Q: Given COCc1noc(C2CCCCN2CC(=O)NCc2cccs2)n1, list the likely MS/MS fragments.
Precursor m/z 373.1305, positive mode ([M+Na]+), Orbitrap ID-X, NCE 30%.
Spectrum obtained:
Product m/z | 237.106 | 259.088 | 373.133 | 97.010 | 96.080
INTENSITY | 1000 | 627 | 402 | 123 | 77
